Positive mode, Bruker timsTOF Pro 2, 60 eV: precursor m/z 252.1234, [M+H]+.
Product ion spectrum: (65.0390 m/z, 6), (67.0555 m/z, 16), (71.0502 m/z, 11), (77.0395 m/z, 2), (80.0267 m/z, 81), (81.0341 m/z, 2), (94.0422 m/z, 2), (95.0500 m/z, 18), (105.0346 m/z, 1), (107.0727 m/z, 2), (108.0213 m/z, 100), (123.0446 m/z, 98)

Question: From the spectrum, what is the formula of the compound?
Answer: C13H17NO4
Question: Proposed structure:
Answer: CCc1occc1C(=O)NC1CC(CC(=O)O)C1
